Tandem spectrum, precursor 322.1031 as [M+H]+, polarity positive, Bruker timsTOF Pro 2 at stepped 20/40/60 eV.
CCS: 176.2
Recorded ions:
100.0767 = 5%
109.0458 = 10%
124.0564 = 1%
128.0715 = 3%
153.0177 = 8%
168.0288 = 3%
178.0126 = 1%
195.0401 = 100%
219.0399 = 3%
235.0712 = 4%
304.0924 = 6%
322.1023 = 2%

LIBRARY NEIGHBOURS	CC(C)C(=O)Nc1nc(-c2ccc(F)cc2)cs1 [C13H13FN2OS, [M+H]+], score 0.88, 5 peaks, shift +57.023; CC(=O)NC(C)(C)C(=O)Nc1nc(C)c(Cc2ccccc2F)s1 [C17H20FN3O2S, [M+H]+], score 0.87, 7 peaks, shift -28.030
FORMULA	C15H16FN3O2S
PRECURSOR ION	C15H17FN3O2S+
FRAGMENTS	304.0924 C15H15FN3OS+, 195.0401 C9H8FN2S+, 109.0458 C7H6F+
DIAGNOSTIC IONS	109.0458 = fluorobenzyl
GROUPS	amide, benzene ring, thiazole, aryl fluoride
NAME	2-acetamido-N-[4-(4-fluorophenyl)-1,3-thiazol-2-yl]-2-methylpropanamide
SMILES	CC(=O)NC(C)(C)C(=O)Nc1nc(-c2ccc(F)cc2)cs1
